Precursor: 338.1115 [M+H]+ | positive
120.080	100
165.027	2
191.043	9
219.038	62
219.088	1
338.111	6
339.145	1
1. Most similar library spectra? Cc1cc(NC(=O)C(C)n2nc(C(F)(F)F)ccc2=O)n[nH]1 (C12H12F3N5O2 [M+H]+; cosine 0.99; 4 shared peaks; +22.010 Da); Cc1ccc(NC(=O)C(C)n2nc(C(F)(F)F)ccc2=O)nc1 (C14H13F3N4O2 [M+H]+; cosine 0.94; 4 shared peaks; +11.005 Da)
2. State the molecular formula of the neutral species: C16H14F3N3O2
3. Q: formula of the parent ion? C16H15F3N3O2+
4. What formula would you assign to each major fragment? 219.038 C8H6F3N2O2+; 191.043 C7H6F3N2O+; 120.080 C8H10N+
5. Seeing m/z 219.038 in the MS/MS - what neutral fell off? C8H9N
6. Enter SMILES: CC(C(=O)N1Cc2ccccc2C1)n1nc(C(F)(F)F)ccc1=O
7. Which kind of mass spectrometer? Orbitrap ID-X
8. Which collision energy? NCE 15
